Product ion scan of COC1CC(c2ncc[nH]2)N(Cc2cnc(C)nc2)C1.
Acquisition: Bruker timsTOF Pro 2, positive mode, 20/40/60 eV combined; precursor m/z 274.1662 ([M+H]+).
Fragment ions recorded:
68.050; 4 = C4H6N+ / 69.045; 7 = C3H5N2+ / 80.050; 36 = C5H6N+ / 100.076; 3 = C5H10NO+ / 107.061; 56 = C6H7N2+ /
166.098; 4 = C8H12N3O+ / 174.103; 24 = C10H12N3+ / 206.130; 100 = C11H16N3O+ / 274.167; 9 = C14H20N5O+
CCS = 158.7
